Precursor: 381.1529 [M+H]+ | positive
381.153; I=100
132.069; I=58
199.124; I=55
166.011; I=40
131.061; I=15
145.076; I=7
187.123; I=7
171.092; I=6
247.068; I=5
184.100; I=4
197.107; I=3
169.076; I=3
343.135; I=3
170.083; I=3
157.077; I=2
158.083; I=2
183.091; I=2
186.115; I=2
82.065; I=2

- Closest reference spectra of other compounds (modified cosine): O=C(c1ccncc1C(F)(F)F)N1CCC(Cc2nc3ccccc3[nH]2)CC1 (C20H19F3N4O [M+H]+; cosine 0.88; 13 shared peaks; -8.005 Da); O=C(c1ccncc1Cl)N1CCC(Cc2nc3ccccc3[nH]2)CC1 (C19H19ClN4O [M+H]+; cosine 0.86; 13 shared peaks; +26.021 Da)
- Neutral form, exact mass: 380.1449
- Molecular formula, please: C21H18F2N4O
- Looking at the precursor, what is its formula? C21H19F2N4O+
- Peak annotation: 247.068 C13H9F2N2O+, 187.123 C12H15N2+, 171.092 C11H11N2+, 166.011 C8H2F2NO+, 145.076 C9H9N2+
- Suggested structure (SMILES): c1(F)cc(C#N)cc(F)c1C(=O)N1CCC(Cc2nc3ccccc3[nH]2)CC1
- Any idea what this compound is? 4-{4-[(1H-1,3-benzodiazol-2-yl)methyl]piperidine-1-carbonyl}-3,5-difluorobenzonitrile
- Which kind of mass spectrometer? Bruker timsTOF Pro 2
- Energy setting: 40 eV
- Collision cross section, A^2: 190.2
